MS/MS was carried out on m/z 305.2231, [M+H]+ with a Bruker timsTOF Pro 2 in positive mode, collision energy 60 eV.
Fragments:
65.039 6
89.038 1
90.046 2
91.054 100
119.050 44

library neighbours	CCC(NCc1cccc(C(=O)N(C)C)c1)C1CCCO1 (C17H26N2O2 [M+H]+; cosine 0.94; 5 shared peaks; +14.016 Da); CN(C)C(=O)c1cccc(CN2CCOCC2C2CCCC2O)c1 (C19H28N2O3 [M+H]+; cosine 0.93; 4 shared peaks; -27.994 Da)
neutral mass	304.2151
formula	C18H28N2O2
precursor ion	C18H29N2O2+
fragments	119.050 C8H7O+; 91.054 C7H7+; 65.039 C5H5+
smiles	CC(C)C1(CO)CCN(Cc2cccc(C(=O)N(C)C)c2)C1
